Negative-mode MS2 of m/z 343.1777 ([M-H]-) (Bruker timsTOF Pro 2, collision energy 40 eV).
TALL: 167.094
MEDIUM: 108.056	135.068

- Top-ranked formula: C18H24N4O3
- Ion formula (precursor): C18H23N4O3-
- Major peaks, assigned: 167.094 C7H11N4O-, 135.068 C6H7N4-, 108.056 C5H6N3-
- Elucidated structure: O(C)C1CN(C(=O)Cc2cccc(OC(C)C)c2)CC1c1c[nH]nn1
